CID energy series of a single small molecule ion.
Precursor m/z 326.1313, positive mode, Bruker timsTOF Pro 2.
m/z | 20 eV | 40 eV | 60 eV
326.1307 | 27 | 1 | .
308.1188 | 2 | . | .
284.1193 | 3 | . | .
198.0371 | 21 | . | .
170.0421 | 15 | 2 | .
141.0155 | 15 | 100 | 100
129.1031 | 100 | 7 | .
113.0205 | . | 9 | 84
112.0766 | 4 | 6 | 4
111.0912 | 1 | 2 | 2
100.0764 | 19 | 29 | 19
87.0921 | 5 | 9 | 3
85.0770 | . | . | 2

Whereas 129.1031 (C6H13N2O+) is the most intense fragment under gentle conditions, 141.0155 (C7H3F2O+) prevails under harsh ones.
How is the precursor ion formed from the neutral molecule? [M+H]+. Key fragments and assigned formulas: 198.0371 C9H6F2NO2+, 170.0421 C8H6F2NO+, 141.0155 C7H3F2O+, 129.1031 C6H13N2O+, 113.0205 C6H3F2+, 100.0764 C5H10NO+. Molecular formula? C15H17F2N3O3. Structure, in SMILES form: CN1CCN(C(=O)CNC(=O)c2ccc(F)c(F)c2)CCC1=O.
